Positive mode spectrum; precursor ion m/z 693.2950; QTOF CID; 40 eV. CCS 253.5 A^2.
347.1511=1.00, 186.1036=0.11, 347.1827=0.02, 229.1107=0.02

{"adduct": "[2M+H]+", "formula": "C20H18N4O2", "precursor_ion": "C40H37N8O4+", "fragments": "347.1511 C20H19N4O2+; 186.1036 C11H12N3+", "smiles": "Cn1c(CCNC(=O)c2cc3ccccc3o2)nnc1-c1ccccc1", "name": "N-[2-(4-methyl-5-phenyl-4H-1,2,4-triazol-3-yl)ethyl]-1-benzofuran-2-carboxamide"}
